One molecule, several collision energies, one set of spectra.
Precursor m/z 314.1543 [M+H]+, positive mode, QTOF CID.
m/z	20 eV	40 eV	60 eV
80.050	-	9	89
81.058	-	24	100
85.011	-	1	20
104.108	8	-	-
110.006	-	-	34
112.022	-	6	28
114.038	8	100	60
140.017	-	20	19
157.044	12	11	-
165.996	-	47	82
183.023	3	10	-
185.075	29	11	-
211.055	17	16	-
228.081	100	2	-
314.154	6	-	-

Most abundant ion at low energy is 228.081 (C9H14N3O2S+); at high energy it is 81.058 (C5H7N+).
Composition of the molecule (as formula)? C14H23N3O3S
What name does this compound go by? N-ethyl-4-{[(1-hydroxy-2-methylbutan-2-yl)carbamoyl]amino}-5-methylthiophene-2-carboxamide
Tentative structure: CC(CC)(CO)NC(=O)Nc1cc(C(=O)NCC)sc1C
